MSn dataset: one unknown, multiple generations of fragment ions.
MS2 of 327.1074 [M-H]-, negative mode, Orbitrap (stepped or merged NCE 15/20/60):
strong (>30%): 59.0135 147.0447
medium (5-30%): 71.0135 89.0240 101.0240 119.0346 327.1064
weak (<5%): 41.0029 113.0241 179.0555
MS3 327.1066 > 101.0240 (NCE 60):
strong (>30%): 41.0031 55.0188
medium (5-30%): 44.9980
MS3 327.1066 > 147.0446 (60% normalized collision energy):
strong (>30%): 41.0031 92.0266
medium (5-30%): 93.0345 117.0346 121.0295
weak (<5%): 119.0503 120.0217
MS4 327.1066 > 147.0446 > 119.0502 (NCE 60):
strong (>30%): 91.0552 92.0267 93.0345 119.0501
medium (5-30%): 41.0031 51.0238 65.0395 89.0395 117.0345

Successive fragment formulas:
C15H19O8- -(C11H14O5)-> C4H5O3-
C15H19O8- -(C6H12O6)-> C9H7O2- -(CO)-> C8H7O-
Question: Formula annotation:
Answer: C15H20O8
Question: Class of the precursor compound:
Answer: Lipids and lipid-like molecules > Fatty Acyls > Fatty acyl glycosides
Question: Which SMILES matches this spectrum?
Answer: O=C(CCOC1OC(CO)C(O)C(O)C1O)c1ccc(O)cc1
Question: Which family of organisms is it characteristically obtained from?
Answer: Pinaceae
